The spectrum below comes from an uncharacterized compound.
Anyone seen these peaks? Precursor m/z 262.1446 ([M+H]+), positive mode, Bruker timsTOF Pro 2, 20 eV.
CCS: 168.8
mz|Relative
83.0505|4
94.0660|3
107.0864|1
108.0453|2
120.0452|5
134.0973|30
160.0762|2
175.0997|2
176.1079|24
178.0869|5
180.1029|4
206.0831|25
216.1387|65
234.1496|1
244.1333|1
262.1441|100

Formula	C15H19NO3
Smiles	C(=O)(O)C(C)(C)c1ccc(NC(=O)C2CC2C)cc1
